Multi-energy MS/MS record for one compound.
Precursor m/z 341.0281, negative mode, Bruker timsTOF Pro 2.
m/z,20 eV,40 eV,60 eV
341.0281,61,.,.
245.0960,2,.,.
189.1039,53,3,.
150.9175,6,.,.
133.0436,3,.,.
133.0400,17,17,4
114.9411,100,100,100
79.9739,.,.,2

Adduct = [M-H]-
Fragments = 189.1039 C11H13N2O-, 133.0400 C7H5N2O-, 114.9411 C4ClS-
Formula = C15H16Cl2N2OS
Smiles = CC(C)(C)Nc1ccccc1NC(=O)c1cc(Cl)sc1Cl
